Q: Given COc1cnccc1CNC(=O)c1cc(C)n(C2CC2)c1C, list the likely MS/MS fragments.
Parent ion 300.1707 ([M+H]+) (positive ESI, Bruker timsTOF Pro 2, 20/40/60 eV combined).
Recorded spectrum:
77.0393 : 2
91.0549 : 3
93.0579 : 2
94.0659 : 2
108.0450 : 2
120.0454 : 6
121.0535 : 6
122.0604 : 3
134.0973 : 3
136.1131 : 7
137.0718 : 3
162.0925 : 77
300.1714 : 100
Collision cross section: 180.9
